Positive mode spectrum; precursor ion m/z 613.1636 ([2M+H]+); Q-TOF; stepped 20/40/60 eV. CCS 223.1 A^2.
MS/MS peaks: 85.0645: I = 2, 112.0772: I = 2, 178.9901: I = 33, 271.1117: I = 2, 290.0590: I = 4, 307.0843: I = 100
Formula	C15H15ClN2O3
Groups	amide, lactam, benzene ring, furan, aryl chloride
Smiles	CC1NC(=O)CCC1NC(=O)c1c(Cl)oc2ccccc12
Name	2-chloro-N-(2-methyl-6-oxopiperidin-3-yl)-1-benzofuran-3-carboxamide
